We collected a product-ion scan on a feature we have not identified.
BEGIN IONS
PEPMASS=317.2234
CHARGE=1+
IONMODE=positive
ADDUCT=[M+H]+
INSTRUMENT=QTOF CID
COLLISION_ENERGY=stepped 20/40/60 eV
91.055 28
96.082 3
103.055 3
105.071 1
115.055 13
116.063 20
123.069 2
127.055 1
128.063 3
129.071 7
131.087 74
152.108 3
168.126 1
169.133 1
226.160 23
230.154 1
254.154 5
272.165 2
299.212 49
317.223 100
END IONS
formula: C19H28N2O2
groups: amide, alcohol, tertiary amine, benzene ring, piperidine
smiles: CN(C)C(=O)CC1(O)CCCN(Cc2cccc(C3CC3)c2)C1
